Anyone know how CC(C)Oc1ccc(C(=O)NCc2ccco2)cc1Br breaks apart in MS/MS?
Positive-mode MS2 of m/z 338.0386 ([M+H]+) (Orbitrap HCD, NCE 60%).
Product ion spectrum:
mz_array: [53.038, 81.033, 92.025, 142.948, 198.938]
intensity_array: [15, 100, 3, 5, 81]
label: ["C4H5+", "C5H5O+", null, null, "C7H4BrO2+"]
